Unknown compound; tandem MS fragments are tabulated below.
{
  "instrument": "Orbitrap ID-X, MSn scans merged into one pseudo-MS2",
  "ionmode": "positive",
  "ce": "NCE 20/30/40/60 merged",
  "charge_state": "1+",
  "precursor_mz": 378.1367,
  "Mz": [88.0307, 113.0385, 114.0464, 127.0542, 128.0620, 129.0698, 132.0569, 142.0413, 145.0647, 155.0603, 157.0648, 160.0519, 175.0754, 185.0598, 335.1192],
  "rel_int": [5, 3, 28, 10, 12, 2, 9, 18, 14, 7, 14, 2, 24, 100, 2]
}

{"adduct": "[M+H]+", "neutral_mass": "377.1288", "precursor_ion": "C20H17FN5O2+", "fragments": "185.0598 C12H9O2+, 157.0648 C11H9O+, 145.0647 C10H9O+", "formula": "C20H16FN5O2", "rdbe": "15", "groups": "amide, methoxy, benzene ring, aryl fluoride", "smiles": "COc1ccc(C(=O)Nc2ccc(F)c(-n3nnnc3C)c2)c2ccccc12"}
